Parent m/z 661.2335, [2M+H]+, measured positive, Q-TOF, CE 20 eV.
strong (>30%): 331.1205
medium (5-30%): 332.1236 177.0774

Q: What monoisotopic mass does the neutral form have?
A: 330.1128
Q: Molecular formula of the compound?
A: C16H15FN4O3
Q: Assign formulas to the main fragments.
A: 331.1205 C16H16FN4O3+, 177.0774 C8H9N4O+
Q: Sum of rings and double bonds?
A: 11
Q: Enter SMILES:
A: Cc1cc(F)ccc1C(=O)OCCc1c(C)[nH]c2ncnn2c1=O
